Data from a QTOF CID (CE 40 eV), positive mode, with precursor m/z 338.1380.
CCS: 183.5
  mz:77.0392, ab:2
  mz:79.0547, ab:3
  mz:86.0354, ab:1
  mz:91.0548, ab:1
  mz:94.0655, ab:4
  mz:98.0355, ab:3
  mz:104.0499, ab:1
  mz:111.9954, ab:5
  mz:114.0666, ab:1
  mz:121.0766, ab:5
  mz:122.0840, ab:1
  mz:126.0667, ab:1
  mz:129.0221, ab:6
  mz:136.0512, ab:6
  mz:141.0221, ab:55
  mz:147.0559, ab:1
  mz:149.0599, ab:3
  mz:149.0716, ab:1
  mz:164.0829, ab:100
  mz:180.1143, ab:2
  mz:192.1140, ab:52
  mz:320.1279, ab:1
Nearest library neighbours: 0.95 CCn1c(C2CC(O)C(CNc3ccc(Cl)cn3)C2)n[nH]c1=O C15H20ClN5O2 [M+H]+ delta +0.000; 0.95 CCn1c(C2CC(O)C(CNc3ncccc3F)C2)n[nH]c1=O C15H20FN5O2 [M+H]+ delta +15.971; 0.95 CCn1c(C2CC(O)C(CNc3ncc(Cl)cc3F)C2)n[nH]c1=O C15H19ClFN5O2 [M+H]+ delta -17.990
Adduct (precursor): [M+H]+
Monoisotopic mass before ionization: 337.1306
Candidate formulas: C15H20ClN5O2 (+0.5 ppm), C10H23ClF3N5S (-2.2 ppm), C10H20FN7O3S (-7.5 ppm), C11H15F4N7O (+9.8 ppm); 57 CHNOPSFCl formulas within 10 ppm
Formula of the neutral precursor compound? C15H20ClN5O2
Give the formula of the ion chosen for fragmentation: C15H21ClN5O2+
Elucidated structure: CCn1c(C2CC(O)C(CNc3ncccc3Cl)C2)n[nH]c1=O
